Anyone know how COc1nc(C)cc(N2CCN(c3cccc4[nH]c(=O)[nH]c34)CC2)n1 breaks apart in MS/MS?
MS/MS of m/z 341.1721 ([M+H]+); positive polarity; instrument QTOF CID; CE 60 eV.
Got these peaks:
123.0563  92
131.0612  75
132.0637  100
134.0482  78
152.0828  57
160.0511  60
166.0986  95
174.0670  53
CCS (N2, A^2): 188.8
